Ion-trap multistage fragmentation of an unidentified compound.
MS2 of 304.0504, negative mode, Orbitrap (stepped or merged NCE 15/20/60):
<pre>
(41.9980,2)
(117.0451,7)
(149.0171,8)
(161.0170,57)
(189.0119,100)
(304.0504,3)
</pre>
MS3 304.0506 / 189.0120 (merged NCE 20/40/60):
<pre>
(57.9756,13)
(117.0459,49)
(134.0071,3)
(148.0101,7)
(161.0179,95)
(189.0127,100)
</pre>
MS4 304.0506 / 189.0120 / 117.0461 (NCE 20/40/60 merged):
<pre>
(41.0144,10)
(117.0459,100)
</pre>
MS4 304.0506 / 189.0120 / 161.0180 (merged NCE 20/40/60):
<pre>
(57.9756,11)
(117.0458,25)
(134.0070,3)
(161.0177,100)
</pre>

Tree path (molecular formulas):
C12H10N5O3S-, minus C3H5N3O2 gives C9H5N2OS-, minus C2OS gives C7H5N2-
C12H10N5O3S-, minus C3H5N3O2 gives C9H5N2OS-, minus CO gives C8H5N2S-
1. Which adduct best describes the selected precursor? [M-H]-
2. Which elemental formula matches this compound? C12H11N5O3S
3. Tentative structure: COc1nonc1NC(=O)CSc1nc2ccccc2[nH]1
4. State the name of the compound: 2-(1H-benzimidazol-2-ylsulfanyl)-N-(4-methoxy-1,2,5-oxadiazol-3-yl)acetamide
